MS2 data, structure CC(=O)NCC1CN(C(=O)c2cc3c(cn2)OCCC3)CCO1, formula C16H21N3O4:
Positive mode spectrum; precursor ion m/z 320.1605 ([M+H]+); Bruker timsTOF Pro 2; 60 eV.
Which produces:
77.0391[15]
79.0548[15]
106.0658[3] <C7H8N+>
134.0607[100] <C8H8NO+>
152.0709[6] <C8H10NO2+>
161.0716[2] <C9H9N2O+>
Ion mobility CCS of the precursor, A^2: 172.2
